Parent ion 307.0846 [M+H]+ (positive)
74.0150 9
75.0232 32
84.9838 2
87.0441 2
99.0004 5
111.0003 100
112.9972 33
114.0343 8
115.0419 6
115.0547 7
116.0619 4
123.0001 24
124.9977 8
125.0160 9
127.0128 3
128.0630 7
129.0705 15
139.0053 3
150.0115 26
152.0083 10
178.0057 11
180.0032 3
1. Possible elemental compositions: C15H15ClN2O3 (+0.7 ppm), C10H20F2O4S2 (+0.7 ppm), C13H11F5N2O (-6.0 ppm); 66 CHNOPSFCl formulas within 10 ppm
2. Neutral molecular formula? C15H15ClN2O3
3. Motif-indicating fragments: 125.0160 = chlorobenzyl
4. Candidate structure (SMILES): c1(C(=O)N2CCOC(C)C2)cc(-c2cccc(Cl)c2)no1
5. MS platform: Bruker timsTOF Pro 2
6. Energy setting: 60 eV
7. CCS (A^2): 174.5
